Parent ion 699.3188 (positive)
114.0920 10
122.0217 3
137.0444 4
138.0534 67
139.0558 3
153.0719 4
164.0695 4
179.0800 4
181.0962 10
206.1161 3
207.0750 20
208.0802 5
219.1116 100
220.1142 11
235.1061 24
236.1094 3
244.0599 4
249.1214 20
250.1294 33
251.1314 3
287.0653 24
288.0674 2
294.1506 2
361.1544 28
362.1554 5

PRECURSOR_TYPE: [2M+Na]+. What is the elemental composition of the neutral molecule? C17H23FN2O4. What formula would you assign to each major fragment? 249.1214 C11H18N2NaO3+; 206.1161 C10H17NNaO2+; 181.0962 C9H13N2O2+; 179.0800 C7H12N2NaO2+; 164.0695 C9H10NO2+; 138.0534 C5H9NNaO2+; 122.0217 C4H5NNaO2+; 114.0920 C6H12NO+. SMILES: c1cc(OC(C)(C)C(=O)N2CCCC2(COC)C(N)=O)ccc1F. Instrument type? Bruker timsTOF Pro 2. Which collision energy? 60 eV. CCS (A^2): 248.9.
